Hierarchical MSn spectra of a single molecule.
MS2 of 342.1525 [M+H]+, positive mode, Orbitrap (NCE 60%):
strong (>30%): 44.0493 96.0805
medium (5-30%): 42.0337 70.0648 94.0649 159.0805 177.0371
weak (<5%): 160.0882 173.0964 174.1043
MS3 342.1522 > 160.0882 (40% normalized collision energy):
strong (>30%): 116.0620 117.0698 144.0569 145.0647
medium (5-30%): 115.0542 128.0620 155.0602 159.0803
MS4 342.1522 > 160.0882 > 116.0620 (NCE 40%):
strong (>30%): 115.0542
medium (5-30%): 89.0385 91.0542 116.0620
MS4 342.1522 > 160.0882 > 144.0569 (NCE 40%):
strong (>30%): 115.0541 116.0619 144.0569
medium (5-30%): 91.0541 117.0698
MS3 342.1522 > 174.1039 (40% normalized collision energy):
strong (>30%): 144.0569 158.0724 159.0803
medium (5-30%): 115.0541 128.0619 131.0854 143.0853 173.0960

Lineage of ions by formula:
C20H24NO2S+ -(C9H12NOS)-> C11H12O+ -(C2H4O)-> C9H8+
C20H24NO2S+ -(C9H12NOS)-> C11H12O+ -(CH4)-> C10H8O+
C20H24NO2S+ -(C8H10NOS)-> C12H14O+
Provide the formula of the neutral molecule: C20H23NO2S
Identify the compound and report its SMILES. COc1ccc2c(c1)C(C1CCN(C)CC1)Oc1ccccc1S2
